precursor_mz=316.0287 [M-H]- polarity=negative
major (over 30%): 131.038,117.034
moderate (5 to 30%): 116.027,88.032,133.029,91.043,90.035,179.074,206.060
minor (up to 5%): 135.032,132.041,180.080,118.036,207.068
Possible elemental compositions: C11H7F4N5S (+0.5 ppm), C15H11NO5S (+0.6 ppm), C10H12ClF4N3S (-5.3 ppm), C13H8ClF4N3 (+5.3 ppm), C19H11NS2 (+8.5 ppm); 68 CHNOPSFCl formulas within 10 ppm. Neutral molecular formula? C15H11NO5S. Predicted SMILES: O=C(O)c1ccc(NS(=O)(=O)c2cc3ccccc3o2)cc1. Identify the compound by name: 4-(1-benzofuran-2-sulfonamido)benzoic acid. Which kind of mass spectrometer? Bruker timsTOF Pro 2. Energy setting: 60 eV. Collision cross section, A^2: 171.3.
